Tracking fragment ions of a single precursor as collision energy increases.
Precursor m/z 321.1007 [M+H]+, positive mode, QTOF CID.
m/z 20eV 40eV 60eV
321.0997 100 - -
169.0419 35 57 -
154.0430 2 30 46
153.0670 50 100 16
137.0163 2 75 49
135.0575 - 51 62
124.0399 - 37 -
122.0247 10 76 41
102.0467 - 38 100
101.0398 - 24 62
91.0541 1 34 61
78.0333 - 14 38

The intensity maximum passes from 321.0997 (C16H18ClN2O3+) at low energy to 102.0467 (C8H6+) at high energy.
FRAGMENTS: 169.0419 C9H10ClO+, 154.0430 C8H9ClN+, 137.0163 C8H6Cl+, 124.0399 C6H6NO2+, 122.0247 C6H4NO2+, 102.0467 C8H6+, 101.0398 C8H5+, 91.0541 C7H7+
FORMULA: C16H17ClN2O3
SMILES: COCC(c1ccc(Cl)cc1)N(C)C(=O)c1ccc(O)nc1
